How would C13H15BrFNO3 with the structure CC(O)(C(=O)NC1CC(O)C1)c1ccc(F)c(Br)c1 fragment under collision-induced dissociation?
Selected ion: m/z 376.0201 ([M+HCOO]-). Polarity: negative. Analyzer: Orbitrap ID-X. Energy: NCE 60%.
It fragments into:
214.9506(35) / 137.0402(259) / 117.0340(131) "C8H5O-" / 86.0242(574) "C3H4NO2-" / 78.9183(966) "Br-" / 44.9977(288) / 41.9980(999) "CNO-" / 41.0028(20) "C2HO-"
